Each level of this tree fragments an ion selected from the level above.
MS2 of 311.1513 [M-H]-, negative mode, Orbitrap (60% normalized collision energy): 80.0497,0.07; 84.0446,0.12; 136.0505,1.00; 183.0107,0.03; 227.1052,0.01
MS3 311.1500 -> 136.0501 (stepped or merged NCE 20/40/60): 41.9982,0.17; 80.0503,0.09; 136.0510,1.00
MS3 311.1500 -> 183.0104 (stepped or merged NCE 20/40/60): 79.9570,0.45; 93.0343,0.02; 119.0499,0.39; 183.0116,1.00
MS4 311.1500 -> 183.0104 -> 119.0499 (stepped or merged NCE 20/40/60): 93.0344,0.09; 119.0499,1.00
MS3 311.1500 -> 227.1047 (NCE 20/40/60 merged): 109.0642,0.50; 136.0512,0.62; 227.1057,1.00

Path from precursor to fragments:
C17H19N4O2- -(C4H6NO)-> C13H13N3O-
Formula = C17H20N4O2
Smiles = Cc1[nH]nc(NC(=O)c2ccc(CN3CCCC3=O)cc2)c1C
